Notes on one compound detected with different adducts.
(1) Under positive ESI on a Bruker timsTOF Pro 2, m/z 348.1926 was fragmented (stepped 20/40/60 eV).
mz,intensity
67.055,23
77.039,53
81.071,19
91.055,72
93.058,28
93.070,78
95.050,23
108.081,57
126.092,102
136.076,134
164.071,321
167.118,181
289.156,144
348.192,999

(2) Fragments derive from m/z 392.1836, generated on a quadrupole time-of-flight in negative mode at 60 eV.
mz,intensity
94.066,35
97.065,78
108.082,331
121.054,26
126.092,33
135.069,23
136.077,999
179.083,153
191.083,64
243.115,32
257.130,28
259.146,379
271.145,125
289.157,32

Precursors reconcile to 347.1853 from 348.1926 as [M+H]+; 347.1854 from 392.1836 as [M+HCOO]-.
Which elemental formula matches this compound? C18H25N3O4. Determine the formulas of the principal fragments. from the [M+HCOO]- precursor, 271.145 C16H19N2O2-, 259.146 C15H19N2O2-, 179.083 C9H11N2O2-, 136.077 C8H10NO-, 108.082 C7H10N-. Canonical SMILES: CNC(=O)C12CCOCC1CN(C(=O)c1cc(O)nc(C(C)C)c1)C2.
